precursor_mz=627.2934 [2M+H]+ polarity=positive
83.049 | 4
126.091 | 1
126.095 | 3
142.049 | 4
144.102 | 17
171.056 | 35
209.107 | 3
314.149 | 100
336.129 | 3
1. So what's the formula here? C17H19N3O3
2. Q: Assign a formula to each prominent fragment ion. 314.149 C17H20N3O3+, 171.056 C10H7N2O+, 144.102 C7H14NO2+, 142.049 C6H8NO3+, 83.049 C5H7O+
3. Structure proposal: O=C(c1c[nH]nc1-c1ccccc1)N1CCOC2(CCOC2)C1
4. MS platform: Bruker timsTOF Pro 2
5. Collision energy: 40 eV
6. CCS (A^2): 231.4
